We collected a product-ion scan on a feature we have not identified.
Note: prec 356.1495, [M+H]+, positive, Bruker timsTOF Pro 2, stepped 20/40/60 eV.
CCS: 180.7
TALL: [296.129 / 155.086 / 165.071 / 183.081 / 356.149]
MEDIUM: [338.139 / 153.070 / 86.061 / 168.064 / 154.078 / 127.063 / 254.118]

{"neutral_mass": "355.1420", "formula": "C20H21NO5", "groups": "carboxylic acid, amide, benzene ring, morpholine", "smiles": "O=C(O)CC1COCCN1C(=O)COc1ccccc1-c1ccccc1"}
